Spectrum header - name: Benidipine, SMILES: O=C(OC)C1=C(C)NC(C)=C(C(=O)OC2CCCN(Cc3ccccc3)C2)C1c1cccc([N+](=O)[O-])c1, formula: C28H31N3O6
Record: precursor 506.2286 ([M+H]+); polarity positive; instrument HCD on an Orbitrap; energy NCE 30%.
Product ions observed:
84.0806|3 91.0542|11 174.1277|100 192.1381|26 315.0973|32
